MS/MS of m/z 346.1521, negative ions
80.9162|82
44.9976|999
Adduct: [M+HCOO]-
Formula: C15H19N5O2
Groups: nitrile, urea, pyrrolidine
Smiles: N#Cc1nccnc1OC1CCN(C(=O)NC2CCCC2)C1
Instrument: Orbitrap ID-X
Collision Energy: 60% (normalized)
